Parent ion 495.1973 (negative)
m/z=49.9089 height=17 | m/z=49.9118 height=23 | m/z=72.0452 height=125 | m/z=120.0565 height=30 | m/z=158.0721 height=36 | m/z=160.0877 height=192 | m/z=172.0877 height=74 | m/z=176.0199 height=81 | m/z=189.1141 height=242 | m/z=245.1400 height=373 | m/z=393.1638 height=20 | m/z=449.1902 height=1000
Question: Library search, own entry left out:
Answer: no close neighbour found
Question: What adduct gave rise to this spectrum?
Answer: [M+HCOO]-
Question: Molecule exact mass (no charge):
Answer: 450.1991
Question: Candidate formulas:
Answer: C21H25F3N6O2 (0.0 ppm), C17H27N10O3P (-3.2 ppm), C19H30F3N4O3P (-3.7 ppm), C15H30ClF3N6O4 (+4.8 ppm); 96 CHNOPSFCl formulas within 5 ppm
Question: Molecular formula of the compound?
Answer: C21H25F3N6O2
Question: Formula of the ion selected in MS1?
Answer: C22H26F3N6O4-
Question: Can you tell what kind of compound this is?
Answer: Organoheterocyclic compounds / Pyridopyrimidines
Question: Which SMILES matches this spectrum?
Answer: CCC(=O)N1CCC(Nc2ncnc3c2CN(c2cnc(OC)c(C(F)(F)F)c2)CC3)C1
Question: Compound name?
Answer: Leniolisib
Question: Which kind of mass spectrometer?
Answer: Orbitrap ID-X, MSn scans merged into one pseudo-MS2
Question: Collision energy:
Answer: NCE 15/20/40/60 merged
